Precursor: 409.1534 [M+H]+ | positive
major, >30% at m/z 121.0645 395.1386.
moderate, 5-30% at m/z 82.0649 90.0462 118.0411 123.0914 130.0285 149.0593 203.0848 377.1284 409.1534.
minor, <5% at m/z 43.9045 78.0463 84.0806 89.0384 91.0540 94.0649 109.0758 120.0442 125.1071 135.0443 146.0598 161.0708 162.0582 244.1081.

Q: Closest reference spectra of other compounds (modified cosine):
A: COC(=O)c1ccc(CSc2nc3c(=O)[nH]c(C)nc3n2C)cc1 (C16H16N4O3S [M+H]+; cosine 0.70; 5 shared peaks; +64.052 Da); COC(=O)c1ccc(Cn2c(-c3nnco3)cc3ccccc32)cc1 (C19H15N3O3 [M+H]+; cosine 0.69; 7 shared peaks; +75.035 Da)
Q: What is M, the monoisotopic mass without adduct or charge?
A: 408.1467
Q: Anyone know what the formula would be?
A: C18H24N4O5S
Q: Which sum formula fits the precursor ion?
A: C18H25N4O5S+
Q: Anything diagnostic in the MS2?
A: 91.0540 = benzyl/tropylium; 84.0806 = tetrahydropyridinium (piperidine type)
Q: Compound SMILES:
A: COC(=O)c1ccc(Cn2nc(C3CCN(S(C)(=O)=O)CC3)n(C)c2=O)cc1
Q: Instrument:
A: Orbitrap ID-X, MSn scans merged into one pseudo-MS2
Q: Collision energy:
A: merged NCE 15/20/40/60
